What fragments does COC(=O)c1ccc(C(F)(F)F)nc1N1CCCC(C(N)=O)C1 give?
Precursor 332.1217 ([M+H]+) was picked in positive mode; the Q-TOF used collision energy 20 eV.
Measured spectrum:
major (30-100%): 332.1228 [C14H17F3N3O3+], 315.0960 [C14H14F3N2O3+], 300.0961 [C13H13F3N3O2+], 287.1011 [C13H14F3N2O2+], 283.0697 [C13H10F3N2O2+]
